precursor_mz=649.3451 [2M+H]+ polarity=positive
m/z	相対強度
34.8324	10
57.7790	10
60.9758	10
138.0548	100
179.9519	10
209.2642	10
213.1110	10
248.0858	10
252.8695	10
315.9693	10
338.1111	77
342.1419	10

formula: C17H20N6O
precursor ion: C34H41N12O2+
instrument: Bruker timsTOF Pro 2
collision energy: 60 eV
